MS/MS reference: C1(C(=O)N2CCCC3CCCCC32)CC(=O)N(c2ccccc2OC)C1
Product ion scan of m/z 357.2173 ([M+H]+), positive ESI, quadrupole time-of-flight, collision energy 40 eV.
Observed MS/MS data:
Tall, over 30%: 136.0766 [C8H10NO+]
Medium, 5 to 30%: 120.0454 [C7H6NO+] 121.0530 [C7H7NO+] 140.1443 [C9H18N+] 154.0869 [C8H12NO2+] 194.1545 [C12H20NO+] 222.1498 [C13H20NO2+]
Short, up to 5%: 81.0703 [C6H9+] 108.0817 [C7H10N+] 162.0923 [C10H12NO+] 204.1396 [C13H18NO+]
